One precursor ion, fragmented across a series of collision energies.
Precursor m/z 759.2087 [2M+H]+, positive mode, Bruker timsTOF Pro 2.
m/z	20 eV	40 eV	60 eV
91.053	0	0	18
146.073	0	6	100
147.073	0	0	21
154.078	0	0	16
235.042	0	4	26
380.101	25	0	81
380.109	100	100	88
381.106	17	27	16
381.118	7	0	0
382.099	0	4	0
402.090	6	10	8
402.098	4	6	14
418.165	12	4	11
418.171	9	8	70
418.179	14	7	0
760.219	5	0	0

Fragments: 91.053 C7H7+
Formula: C20H17N3O3S
Smiles: CCc1cc2c(CSc3nncn3-c3ccccc3)cc(=O)oc2cc1O
Name: 6-ethyl-7-hydroxy-4-{[(4-phenyl-4H-1,2,4-triazol-3-yl)sulfanyl]methyl}-2H-chromen-2-one
